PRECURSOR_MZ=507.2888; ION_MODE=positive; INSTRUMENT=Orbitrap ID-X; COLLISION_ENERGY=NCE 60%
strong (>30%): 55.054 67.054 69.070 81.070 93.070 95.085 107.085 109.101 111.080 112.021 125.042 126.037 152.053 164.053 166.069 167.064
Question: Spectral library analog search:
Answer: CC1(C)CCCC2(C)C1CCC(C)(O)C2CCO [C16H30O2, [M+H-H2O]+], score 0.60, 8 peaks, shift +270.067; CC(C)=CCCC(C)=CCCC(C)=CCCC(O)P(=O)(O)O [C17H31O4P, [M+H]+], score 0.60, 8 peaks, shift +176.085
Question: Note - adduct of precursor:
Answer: [M+H]+
Question: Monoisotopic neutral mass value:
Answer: 506.2814
Question: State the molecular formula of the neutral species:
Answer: C27H42N2O5S
Question: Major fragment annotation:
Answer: 126.037 C6H8NS+
Question: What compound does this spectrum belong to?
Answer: Ixabepilone
Question: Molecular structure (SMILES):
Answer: CC(=Cc1csc(C)n1)C1CC2OC2(C)CCCC(C)C(O)C(C)C(=O)C(C)(C)C(O)CC(=O)N1
